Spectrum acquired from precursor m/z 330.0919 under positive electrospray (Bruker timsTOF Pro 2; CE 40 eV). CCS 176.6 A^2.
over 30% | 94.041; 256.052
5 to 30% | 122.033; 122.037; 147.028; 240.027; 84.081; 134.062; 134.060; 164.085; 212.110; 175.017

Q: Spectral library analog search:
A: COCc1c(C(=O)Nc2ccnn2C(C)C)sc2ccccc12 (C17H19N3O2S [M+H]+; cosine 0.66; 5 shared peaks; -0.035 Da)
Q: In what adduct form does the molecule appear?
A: [M+Na]+
Q: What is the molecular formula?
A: C16H15F2NO3
Q: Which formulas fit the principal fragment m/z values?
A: 134.060 C8H8NO+; 94.041 C6H6O+
Q: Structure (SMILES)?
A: Cc1cccc(OC(F)F)c1NC(=O)C1CC1c1ccco1
